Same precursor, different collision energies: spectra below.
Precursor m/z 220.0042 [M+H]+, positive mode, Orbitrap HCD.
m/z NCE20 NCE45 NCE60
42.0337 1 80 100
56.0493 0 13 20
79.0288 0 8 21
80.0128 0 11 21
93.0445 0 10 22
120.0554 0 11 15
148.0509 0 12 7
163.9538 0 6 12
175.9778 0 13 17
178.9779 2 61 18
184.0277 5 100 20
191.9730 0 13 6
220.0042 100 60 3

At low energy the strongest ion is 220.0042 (C7H8Cl2N3O+), but at high energy 42.0337 (C2H4N+) outgrows it.
formula	C7H7Cl2N3O
name	5,8-DICHLORO-3,4-DIHYDRO-4-METHYL-2H-PYRIDAZINO[4,5-B][1,4]OXAZINE
smiles	CN1CCOc2c(Cl)nnc(Cl)c21
